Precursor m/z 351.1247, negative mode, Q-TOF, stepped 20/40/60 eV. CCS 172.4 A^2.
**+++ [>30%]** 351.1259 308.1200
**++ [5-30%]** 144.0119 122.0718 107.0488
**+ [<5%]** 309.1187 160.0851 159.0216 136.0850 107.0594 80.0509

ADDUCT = [M-H]-
CANDIDATE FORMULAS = C22H24S2 (+0.1 ppm), C14H20N6O3S (+0.6 ppm), C10H19F2N8O2P (-4.8 ppm), C12H17FN10S (-6.4 ppm); 84 CHNOPSFCl formulas within 10 ppm
FORMULA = C14H20N6O3S
FRAGMENTS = 308.1200 C13H18N5O2S-, 144.0119 C5H6NO2S-, 122.0718 C6H8N3-
RDBE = 8
SMILES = CN1CCN(S(=O)(=O)c2cc(C(N)=O)n(C)c2)CC1c1ncc[nH]1
